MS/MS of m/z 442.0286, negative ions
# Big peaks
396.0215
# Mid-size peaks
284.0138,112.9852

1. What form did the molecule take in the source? [M+HCOO]-
2. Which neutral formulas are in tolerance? C16H10ClF6NO2 (-0.1 ppm), C10H16F4N3O3PS2 (-0.7 ppm), C27H8ClNO (+2.4 ppm); 102 CHNOPSFCl formulas within 5 ppm
3. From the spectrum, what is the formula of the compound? C16H10ClF6NO2
4. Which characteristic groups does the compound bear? amide; alcohol; benzene ring; trifluoromethyl; aryl chloride
5. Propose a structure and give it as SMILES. C(=O)(Nc1ccc(C(O)(C(F)(F)F)C(F)(F)F)cc1)c1ccccc1Cl
6. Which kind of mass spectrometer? Orbitrap ID-X
7. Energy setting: NCE 30
